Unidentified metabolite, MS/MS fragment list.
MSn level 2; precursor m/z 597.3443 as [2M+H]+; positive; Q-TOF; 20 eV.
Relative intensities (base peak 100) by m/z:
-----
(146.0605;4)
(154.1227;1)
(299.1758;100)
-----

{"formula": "C18H22N2O2", "smiles": "O=C1CC(CC(=O)NC2CC3(CCC3)C2)c2ccccc2N1"}
